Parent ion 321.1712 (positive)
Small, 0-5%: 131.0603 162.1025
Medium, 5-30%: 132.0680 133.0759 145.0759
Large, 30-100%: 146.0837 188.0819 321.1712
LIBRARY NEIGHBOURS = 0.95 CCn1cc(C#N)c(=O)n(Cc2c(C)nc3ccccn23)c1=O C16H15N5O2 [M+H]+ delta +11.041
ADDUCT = [M+H]+
FORMULA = C19H20N4O
SMILES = Cc1nc2ccccn2c1CNC(=O)NCC1Cc2ccccc21
INSTRUMENT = Orbitrap ID-X
COLLISION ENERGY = NCE 20/30/60 merged
